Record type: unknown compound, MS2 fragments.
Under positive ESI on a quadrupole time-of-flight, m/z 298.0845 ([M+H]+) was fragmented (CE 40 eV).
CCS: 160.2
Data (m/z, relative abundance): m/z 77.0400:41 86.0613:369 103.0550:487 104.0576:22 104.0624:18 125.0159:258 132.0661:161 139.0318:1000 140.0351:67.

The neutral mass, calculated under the [M+H]+ assumption, is 298.0845 - 1.0073 = 297.0772 Da.
Of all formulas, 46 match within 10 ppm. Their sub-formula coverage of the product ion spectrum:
C14H16ClNO4 +1.5 ppm, 97%
C13H16NO5P +2.1 ppm, 99%
C7H13ClFN7O3 +6.7 ppm, 100%
C7H10F3N7O3 -8.4 ppm, 100%
Fragment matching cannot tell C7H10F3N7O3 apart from C14H16ClNO4; the correct formula is C14H16ClNO4 (+1.5 ppm, RDBE 7).
Reading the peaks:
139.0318 C8H8Cl+, loss of C6H9NO4
132.0661 C5H10NO3+, loss of C9H7ClO
125.0159 C7H6Cl+, loss of C7H11NO4; chlorobenzyl
103.0550 C8H7+, loss of C6H10ClNO4
86.0613 C4H8NO+, loss of C10H9ClO3
77.0400 C6H5+, loss of C8H12ClNO4; phenyl
Substructure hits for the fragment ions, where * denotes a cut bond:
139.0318 *CCc1ccccc1Cl
132.0661 *N1CCOC(C(=O)O)C1
125.0159 *Cc1ccccc1Cl
103.0550 *CCc1ccccc1*
The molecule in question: 4-[3-(2-chlorophenyl)propanoyl]morpholine-2-carboxylic acid (C14H16ClNO4), SMILES O=C(O)C1CN(C(=O)CCc2ccccc2Cl)CCO1.
